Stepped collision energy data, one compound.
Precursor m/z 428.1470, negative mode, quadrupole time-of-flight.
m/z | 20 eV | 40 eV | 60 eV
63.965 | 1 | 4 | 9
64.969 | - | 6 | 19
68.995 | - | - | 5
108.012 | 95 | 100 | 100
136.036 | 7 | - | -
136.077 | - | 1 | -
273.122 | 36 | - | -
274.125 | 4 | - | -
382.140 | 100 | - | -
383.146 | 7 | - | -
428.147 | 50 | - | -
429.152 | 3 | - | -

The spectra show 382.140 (C15H23F3N3O3S-) as the strongest signal at low energy, with 108.012 (C2H6NO2S-) taking its place at high energy.
Identify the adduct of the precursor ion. [M+HCOO]-
Assigned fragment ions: 382.140 C15H23F3N3O3S-, 273.122 C13H16F3N2O-, 108.012 C2H6NO2S-, 64.969 HO2S-
Candidate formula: C15H24F3N3O3S
What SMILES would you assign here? CN(C)S(=O)(=O)C1CN(C(=O)NCC2=CCCCC2)CC1C(F)(F)F
